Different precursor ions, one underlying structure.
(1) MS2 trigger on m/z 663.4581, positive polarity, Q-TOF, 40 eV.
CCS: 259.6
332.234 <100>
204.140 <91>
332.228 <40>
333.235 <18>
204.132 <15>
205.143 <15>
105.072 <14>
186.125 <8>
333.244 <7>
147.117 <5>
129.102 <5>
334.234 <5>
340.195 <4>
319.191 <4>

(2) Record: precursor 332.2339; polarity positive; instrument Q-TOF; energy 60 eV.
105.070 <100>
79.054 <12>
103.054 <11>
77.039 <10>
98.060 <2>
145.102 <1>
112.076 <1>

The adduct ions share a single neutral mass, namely 331.2254 from 663.4581 as [2M+H]+; 331.2266 from 332.2339 as [M+H]+.
1. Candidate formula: C19H29N3O2
2. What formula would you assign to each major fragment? from the [2M+H]+ precursor, 332.234 C19H30N3O2+, 204.140 C13H18NO+, 186.125 C8H16N3O2+, 147.117 C11H15+, 105.072 C8H9+
3. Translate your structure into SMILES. CCC(Cc1ccc(C)cc1)N(C)C(=O)NC1CCC(=O)N(C)C1
